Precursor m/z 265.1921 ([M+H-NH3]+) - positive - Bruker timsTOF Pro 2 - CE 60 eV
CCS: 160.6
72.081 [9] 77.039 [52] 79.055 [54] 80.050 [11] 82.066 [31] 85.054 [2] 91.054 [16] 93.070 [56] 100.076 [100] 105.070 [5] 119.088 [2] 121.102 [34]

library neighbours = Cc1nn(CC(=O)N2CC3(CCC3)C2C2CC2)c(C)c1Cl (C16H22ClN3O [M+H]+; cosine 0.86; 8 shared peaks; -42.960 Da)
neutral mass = 281.2103
formula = C15H27N3O2
precursor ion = C15H25N2O2+
fragments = 121.102 C9H13+; 100.076 C5H10NO+; 93.070 C7H9+; 79.055 C6H7+; 77.039 C6H5+
name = (2R,3S)-N-{3-aminobicyclo[3.3.1]nonan-9-yl}-2-methylmorpholine-3-carboxamide
smiles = CC1OCCNC1C(=O)NC1C2CCCC1CC(N)C2
